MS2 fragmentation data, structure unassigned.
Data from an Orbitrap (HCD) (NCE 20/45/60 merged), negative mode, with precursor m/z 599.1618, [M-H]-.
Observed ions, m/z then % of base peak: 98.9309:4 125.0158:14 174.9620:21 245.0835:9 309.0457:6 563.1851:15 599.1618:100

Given [M-H]-, one obtains M = 599.1618 + 1.0073 = 600.1691 Da.
5 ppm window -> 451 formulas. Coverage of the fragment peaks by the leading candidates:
C27H37Cl2F3O5S 0.0 ppm, 100%
C24H31ClF5N4O4P -0.1 ppm, 94%
C16H36Cl2FN10O5PS +0.2 ppm, 100%
C26H37ClF3O6PS +0.3 ppm, 100%
C31H29ClN6O3S -3.3 ppm, 100%
Both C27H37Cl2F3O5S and C31H29ClN6O3S rationalize the MS/MS pattern to the same extent, and the correct formula is C31H29ClN6O3S (-3.3 ppm, RDBE 20).
Interpreting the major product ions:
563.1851 C31H27N6O3S-, loss of hydrogen chloride (ClH)
174.9620 C6H4ClO2S-, loss of C25H24N6O
Best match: Kira8 (C31H29ClN6O3S), SMILES c1cc2c(NS(=O)(=O)c3ccccc3Cl)cccc2c(Oc2ncccc2-c2ccnc(NC3CCCNC3)n2)c1C
What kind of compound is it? Diazines / Pyrimidines and pyrimidine derivatives
